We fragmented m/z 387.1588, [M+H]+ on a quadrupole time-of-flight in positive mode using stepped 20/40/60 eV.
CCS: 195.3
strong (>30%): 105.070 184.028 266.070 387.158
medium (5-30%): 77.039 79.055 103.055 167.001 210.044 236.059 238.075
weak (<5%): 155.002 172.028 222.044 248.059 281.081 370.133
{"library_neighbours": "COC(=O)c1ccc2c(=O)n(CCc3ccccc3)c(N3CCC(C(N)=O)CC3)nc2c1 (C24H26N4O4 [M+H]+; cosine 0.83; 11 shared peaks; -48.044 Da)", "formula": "C20H23ClN4O2", "fragments": "266.070 C12H13ClN3O2+, 184.028 C7H7ClN3O+, 105.070 C8H9+", "groups": "amide, benzene ring, pyridine, piperidine, aryl chloride", "smiles": "Cc1ccc(CNC(=O)C2CCN(c3ncc(C(N)=O)cc3Cl)CC2)cc1"}
